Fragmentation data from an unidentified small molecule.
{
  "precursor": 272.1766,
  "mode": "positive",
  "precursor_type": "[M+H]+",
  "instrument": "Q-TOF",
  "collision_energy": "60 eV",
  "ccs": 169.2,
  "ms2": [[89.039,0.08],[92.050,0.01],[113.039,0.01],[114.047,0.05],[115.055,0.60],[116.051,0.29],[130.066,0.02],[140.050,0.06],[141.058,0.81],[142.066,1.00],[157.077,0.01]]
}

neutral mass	271.1685
precursor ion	C16H22N3O+
fragments	142.066 C10H8N+, 141.058 C10H7N+, 140.050 C10H6N+
formula	C16H21N3O
rdbe	8
groups	amide; secondary amine; benzene ring; pyridine
smiles	CC(C)C(C)(NCc1ccc2ncccc2c1)C(N)=O
